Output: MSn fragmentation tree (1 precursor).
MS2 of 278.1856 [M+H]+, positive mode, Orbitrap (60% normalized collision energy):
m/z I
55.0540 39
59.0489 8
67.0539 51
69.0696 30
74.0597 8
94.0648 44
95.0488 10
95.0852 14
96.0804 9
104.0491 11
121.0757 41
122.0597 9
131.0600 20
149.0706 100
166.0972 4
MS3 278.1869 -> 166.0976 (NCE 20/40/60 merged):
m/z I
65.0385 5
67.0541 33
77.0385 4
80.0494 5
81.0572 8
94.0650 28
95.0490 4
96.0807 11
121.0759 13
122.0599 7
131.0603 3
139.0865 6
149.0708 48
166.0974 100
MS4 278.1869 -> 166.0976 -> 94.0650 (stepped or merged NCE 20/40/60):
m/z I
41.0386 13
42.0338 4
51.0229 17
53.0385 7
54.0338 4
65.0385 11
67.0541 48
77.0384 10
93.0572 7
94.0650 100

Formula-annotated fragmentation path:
C15H24N3O2+ -(C7H12O)-> C8H12N3O+ -(C2H4N2O)-> C6H8N+
Assigned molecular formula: C15H23N3O2. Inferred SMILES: CC(C)c1ncncc1C(=O)NC1CCOC(C)(C)C1.
